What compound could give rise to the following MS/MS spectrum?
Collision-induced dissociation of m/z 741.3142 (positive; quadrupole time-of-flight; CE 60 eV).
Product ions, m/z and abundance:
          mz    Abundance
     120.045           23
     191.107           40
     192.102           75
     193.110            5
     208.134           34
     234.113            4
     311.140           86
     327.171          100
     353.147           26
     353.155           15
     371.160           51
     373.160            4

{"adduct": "[2M+H]+", "formula": "C20H22N2O5", "name": "2-{6,7-dimethoxy-2-[2-(pyridin-3-yl)acetyl]-1,2,3,4-tetrahydroisoquinolin-1-yl}acetic acid", "smiles": "COc1cc2c(cc1OC)C(CC(=O)O)N(C(=O)Cc1cccnc1)CC2"}
